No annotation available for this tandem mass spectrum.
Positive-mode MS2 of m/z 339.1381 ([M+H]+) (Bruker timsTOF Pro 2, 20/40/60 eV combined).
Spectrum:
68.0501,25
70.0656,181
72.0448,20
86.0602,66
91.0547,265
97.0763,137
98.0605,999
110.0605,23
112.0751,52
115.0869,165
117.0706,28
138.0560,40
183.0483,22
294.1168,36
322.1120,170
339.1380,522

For [M+H]+ the neutral molecule weighs 339.1381 - 1.0073 = 338.1308.
Of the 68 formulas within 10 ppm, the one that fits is C16H22N2O4S (+2.4 ppm, RDBE 7).
Diagnostic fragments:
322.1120 C16H20NO4S+, loss of ammonia (H3N)
115.0869 C5H11N2O+, loss of C11H12O3S
98.0605 C5H8NO+, loss of C11H15NO3S
91.0547 C7H7+, loss of C9H16N2O4S; benzyl/tropylium
70.0656 C4H8N+, loss of C12H15NO4S; pyrrolinium (proline/pyrrolidine immonium)
Best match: 1-[2-(3-phenylpropanesulfonyl)acetyl]pyrrolidine-3-carboxamide (C16H22N2O4S), SMILES C1CC(C(N)=O)CN1C(=O)CS(=O)(=O)CCCc1ccccc1
The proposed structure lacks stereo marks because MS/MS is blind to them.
